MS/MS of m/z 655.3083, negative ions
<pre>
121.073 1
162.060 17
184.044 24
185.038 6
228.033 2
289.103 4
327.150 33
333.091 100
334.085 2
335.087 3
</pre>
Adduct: [2M-H]-
Formula: C14H24N4O3S
Smiles: CC1CN(C(=O)Nc2cn(C)nc2C(C)C)CCS(=O)(=O)C1
Instrument: Bruker timsTOF Pro 2
Collision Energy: stepped 20/40/60 eV
Ccs: 247.9
